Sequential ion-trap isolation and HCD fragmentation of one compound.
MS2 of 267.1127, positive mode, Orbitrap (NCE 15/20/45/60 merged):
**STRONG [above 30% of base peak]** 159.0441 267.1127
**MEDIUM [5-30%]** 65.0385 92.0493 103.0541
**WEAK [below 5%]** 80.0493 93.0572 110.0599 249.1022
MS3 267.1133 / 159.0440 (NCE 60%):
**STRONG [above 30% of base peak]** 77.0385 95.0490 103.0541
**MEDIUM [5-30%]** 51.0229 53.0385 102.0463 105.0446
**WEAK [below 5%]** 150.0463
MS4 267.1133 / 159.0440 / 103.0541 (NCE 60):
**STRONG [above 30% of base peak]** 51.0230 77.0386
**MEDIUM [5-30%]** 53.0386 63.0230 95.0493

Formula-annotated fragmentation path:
C16H15N2O2+, minus C6H8N2 gives C10H7O2+, minus C2O2 gives C8H7+
1. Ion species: [M+H]+
2. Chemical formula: C16H14N2O2
3. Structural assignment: Cc1cccc2cc(C(=O)NCc3cccnc3)oc12
